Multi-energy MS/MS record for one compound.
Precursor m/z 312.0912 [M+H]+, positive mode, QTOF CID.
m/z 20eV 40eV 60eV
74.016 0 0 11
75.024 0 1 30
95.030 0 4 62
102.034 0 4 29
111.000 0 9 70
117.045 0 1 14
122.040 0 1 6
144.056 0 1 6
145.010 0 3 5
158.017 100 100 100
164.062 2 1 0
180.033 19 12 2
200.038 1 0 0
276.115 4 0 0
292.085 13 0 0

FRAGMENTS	292.085 C14H15ClN3O2+; 158.017 C7H6ClFN+; 102.034 C7H4N+; 95.030 C6H4F+
FORMULA	C14H15ClFN3O2
SMILES	Fc1cccc(Cl)c1NCc1noc(C2CCOCC2)n1
